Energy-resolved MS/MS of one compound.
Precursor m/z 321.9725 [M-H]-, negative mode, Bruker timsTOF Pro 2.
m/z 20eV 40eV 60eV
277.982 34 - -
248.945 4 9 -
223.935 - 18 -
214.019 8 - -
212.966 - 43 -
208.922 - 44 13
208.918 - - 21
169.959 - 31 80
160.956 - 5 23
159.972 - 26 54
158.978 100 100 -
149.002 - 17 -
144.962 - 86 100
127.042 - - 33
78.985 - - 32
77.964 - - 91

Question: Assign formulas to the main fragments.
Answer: 277.982 C10H10Cl2NO2S-; 223.935 C6H4Cl2NO2S-; 212.966 C8H4ClNO2S-; 208.922 C6H3Cl2O2S-; 144.962 C6H3Cl2-; 77.964 NO2S-
Question: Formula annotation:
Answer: C11H11Cl2NO4S
Question: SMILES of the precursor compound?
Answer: S(=O)(=O)(NC1(CC(=O)O)CC1)c1ccc(Cl)c(Cl)c1
